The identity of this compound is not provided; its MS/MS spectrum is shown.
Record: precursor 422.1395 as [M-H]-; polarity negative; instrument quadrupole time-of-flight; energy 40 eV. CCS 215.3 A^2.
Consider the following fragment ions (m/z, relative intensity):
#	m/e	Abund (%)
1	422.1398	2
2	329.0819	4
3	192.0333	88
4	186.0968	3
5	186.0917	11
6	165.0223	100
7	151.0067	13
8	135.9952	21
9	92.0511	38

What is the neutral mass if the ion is [M-H]-? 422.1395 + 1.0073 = 423.1468 Da.
formula_candidates=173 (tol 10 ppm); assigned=C22H22ClN5O2; error=+1.4 ppm; rdbe=14
Sub-formulas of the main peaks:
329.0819 C16H14ClN4O2-, loss of C6H7N
192.0333 C9H7ClN3-, loss of C13H14N2O2
186.0917 C12H12NO-, loss of C10H9ClN4O
92.0511 C6H6N-, loss of C16H15ClN4O2
Fragments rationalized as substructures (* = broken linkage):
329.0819 *C(=O)C1CCN(C(=O)c2nn(-c3cccc(Cl)c3)nc2C)CC1
192.0333 *c1nn(-c2cccc(Cl)c2)nc1C
186.0917 *CCC(CC*)C(=O)Nc1ccccc1
92.0511 *Nc1ccccc1
The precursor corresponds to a C22H22ClN5O2 species with structure Cc1nn(-c2cccc(Cl)c2)nc1C(=O)N1CCC(C(=O)Nc2ccccc2)CC1.
